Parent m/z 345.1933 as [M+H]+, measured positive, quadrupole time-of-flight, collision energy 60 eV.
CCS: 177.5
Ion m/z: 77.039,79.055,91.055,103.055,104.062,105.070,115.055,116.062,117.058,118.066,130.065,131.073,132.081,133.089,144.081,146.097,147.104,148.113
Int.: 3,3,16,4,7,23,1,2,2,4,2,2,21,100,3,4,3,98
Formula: C18H24N4O3
Smiles: Cc1nnc(C2CN(C(=O)C(Cc3ccccc3)N(C)C)CCO2)o1
Name: 2-(dimethylamino)-1-[2-(5-methyl-1,3,4-oxadiazol-2-yl)morpholin-4-yl]-3-phenylpropan-1-one
